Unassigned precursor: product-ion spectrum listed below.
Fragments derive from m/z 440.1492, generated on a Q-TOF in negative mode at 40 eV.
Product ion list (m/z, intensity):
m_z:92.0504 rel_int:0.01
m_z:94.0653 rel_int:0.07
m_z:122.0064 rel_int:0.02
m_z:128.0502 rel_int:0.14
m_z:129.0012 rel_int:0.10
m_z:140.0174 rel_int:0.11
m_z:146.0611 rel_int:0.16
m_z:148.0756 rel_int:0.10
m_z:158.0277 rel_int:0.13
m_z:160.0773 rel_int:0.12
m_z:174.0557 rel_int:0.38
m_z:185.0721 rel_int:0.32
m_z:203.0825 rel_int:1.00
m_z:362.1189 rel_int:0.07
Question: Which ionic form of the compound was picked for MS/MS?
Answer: [M+HCOO]-
Question: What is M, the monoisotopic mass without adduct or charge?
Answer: 395.1515
Question: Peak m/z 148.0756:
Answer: C9H10NO-
Question: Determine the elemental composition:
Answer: C18H25N3O5S
Question: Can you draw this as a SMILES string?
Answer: CNC(=O)c1cccc(CCNC(=O)N2CC3C(OC)CS(=O)(=O)C3C2)c1
